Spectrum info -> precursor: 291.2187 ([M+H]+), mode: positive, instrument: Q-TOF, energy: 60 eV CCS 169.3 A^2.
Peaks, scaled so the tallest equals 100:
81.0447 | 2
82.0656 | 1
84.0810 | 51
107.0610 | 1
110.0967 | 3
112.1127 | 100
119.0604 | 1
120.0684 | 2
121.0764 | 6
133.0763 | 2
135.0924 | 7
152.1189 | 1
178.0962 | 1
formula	C16H26N4O
smiles	CCN1CCCCC1C(=O)NCC1CCn2ccnc2C1
name	1-ethyl-N-({5H,6H,7H,8H-imidazo[1,2-a]pyridin-7-yl}methyl)piperidine-2-carboxamide
